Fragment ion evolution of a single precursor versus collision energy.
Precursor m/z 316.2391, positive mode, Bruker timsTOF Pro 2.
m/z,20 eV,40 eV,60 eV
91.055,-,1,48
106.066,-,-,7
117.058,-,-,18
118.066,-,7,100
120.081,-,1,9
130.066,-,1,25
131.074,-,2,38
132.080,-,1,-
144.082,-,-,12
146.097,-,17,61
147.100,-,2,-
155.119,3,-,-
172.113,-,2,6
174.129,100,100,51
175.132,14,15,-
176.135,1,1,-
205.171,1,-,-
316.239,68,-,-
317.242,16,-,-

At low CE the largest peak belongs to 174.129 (C12H16N+); by high CE, 118.066 (C8H8N+) is largest.
ADDUCT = [M+H]+
FRAGMENTS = 174.129 C12H16N+; 146.097 C10H12N+; 144.082 C10H10N+; 131.074 C9H9N+; 130.066 C9H8N+; 118.066 C8H8N+; 117.058 C8H7N+; 91.055 C7H7+
FORMULA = C19H29N3O
SMILES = CN(Cc1ccccc1N1CCCCC1)C(=O)NC1CCCC1
